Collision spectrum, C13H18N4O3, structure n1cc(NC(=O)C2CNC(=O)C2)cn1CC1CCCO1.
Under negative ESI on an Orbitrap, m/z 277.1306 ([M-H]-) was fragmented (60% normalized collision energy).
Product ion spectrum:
s (> 30 %): 41.998 [CNO-] / 108.020 [C4H2N3O-] | m (5–30 %): 98.024 [C4H4NO2-]
